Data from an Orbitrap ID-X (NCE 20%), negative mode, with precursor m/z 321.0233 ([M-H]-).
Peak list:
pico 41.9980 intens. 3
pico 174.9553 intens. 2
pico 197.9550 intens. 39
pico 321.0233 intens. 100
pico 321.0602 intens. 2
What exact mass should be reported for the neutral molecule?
322.0317
Annotated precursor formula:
C14H14BrN2O2-
Fragment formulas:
41.9980 CNO-
Can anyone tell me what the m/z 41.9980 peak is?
CNO-
Loss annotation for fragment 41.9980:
C13H14BrNO
Substructure-indicative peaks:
41.9980 = cyanate
Molecular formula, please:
C14H15BrN2O2
What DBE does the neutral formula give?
8
Please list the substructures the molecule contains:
amide; lactam; benzene ring; aryl bromide
Deduced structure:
O=C(NC1CC(=O)N(C2CC2)C1)c1ccc(Br)cc1
